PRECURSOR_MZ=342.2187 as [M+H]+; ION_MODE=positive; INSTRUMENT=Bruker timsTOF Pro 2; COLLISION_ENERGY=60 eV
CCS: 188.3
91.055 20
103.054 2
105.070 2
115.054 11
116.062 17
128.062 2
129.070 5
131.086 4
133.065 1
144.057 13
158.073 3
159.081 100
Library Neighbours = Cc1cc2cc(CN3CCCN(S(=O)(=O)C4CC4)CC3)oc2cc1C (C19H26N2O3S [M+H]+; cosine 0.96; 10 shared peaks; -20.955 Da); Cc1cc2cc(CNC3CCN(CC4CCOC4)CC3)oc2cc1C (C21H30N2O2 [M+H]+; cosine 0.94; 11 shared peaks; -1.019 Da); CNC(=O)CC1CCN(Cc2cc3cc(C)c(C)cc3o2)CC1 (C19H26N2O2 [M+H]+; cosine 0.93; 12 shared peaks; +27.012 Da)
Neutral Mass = 341.2103
Formula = C20H27N3O2
Fragments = 159.081 C11H11O+, 129.070 C10H9+, 116.062 C9H8+, 115.054 C9H7+, 91.055 C7H7+
Rdbe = 9
Groups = tertiary amine; urea; benzene ring; piperidine; furan
Smiles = Cc1cc2cc(CN3CCC(N4CCCNC4=O)CC3)oc2cc1C
